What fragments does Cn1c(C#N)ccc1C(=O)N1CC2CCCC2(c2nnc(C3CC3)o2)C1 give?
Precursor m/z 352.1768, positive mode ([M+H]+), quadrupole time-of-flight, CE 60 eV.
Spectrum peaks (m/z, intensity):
77.0392 5
78.0348 16
91.0548 6
93.0706 6
105.0456 14
109.0403 3
133.0407 100
